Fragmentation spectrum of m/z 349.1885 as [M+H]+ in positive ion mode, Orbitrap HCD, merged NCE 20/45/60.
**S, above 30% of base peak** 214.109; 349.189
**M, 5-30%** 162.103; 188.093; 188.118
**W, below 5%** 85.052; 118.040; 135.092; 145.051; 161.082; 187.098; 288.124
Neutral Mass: 348.1811
Fragments: 214.109 C11H12N5+, 188.118 C11H14N3+, 188.093 C9H10N5+, 187.098 C10H11N4+, 162.103 C9H12N3+
Formula: C18H20N8
Smiles: c1cn(-c2cc(N3CCN(c4cc(C5CC5)ncn4)CC3)ncn2)cn1
Name: 4-[4-(6-cyclopropylpyrimidin-4-yl)piperazin-1-yl]-6-(1H-imidazol-1-yl)pyrimidine
